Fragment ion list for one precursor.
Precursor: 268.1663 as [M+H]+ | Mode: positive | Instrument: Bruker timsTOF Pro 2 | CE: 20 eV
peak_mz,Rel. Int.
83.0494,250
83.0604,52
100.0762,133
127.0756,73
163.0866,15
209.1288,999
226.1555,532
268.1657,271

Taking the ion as [M+H]+, the neutral mass is 268.1663 - 1.0073 = 267.1590 Da.
My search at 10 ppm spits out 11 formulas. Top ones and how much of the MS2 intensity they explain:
C10H22FN3O4 -1.5 ppm, 81%
C13H21N3O3 +2.7 ppm, 100%
C11H26NO4P -3.4 ppm, 82%
C8H22ClN7O +5.9 ppm, 82%
C7H22N7O2P +6.6 ppm, 100%
Fragment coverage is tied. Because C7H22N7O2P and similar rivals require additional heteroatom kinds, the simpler C13H21N3O3 is chosen (+2.7 ppm; RDBE 5).
Subformula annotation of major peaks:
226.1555 C11H20N3O2+, loss of ketene (C2H2O)
209.1288 C11H17N2O2+, loss of C2H5NO
100.0762 C5H10NO+, loss of C8H12N2O2
83.0604 C4H7N2+, loss of C9H15NO3
83.0494 C5H7O+, loss of C8H15N3O2
Substructure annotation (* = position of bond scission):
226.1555 *NC(C)(C)c1noc(CC2CCOCC2)n1
209.1288 *C(C)(C)c1noc(CC2CCOCC2)n1
100.0762 *C(C)(C)NC(C)=O
83.0494 *C1CCOCC1
In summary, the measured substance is CC(=O)NC(C)(C)c1noc(CC2CCOCC2)n1, of composition C13H21N3O3.
